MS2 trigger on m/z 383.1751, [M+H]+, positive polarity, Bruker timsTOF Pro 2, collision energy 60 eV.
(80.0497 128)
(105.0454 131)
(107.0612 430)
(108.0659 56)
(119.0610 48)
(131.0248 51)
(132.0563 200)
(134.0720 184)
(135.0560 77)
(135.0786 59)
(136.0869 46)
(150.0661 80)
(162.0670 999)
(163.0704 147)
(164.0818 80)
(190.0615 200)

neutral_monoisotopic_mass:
382.1675
Candidate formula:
C17H26N4O4S
What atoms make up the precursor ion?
C17H27N4O4S+
Fragment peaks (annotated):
162.0670 C8H8N3O+, 132.0563 C7H6N3+, 107.0612 C6H7N2+
Which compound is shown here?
2-{7-methanesulfonyl-4-oxo-3H,4H,5H,6H,7H,8H-pyrido[3,4-d]pyrimidin-3-yl}-N-(4-methylcyclohexyl)acetamide
Structure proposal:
CC1CCC(NC(=O)Cn2cnc3c(c2=O)CCN(S(C)(=O)=O)C3)CC1
